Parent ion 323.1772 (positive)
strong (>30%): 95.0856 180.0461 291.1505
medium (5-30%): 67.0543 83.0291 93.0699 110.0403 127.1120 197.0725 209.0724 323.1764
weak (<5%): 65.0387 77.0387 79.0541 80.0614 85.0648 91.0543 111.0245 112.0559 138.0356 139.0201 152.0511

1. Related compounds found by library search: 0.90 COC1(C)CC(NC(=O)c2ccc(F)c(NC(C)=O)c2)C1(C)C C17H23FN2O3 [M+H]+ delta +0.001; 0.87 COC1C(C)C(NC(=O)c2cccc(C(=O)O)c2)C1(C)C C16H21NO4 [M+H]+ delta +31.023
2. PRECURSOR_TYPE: [M+H]+
3. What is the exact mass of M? 322.1693
4. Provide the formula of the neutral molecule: C17H23FN2O3
5. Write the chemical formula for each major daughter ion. 291.1505 C16H20FN2O2+, 180.0461 C9H7FNO2+, 127.1120 C8H15O+, 95.0856 C7H11+, 67.0543 C5H7+
6. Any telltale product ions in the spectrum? 77.0387 = phenyl
7. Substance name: 5-acetamido-2-fluoro-N-(3-methoxy-2,2,3-trimethylcyclobutyl)benzamide
8. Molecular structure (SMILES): COC1(C)CC(NC(=O)c2cc(NC(C)=O)ccc2F)C1(C)C
9. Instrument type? Bruker timsTOF Pro 2
10. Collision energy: stepped 20/40/60 eV
11. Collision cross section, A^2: 179.4
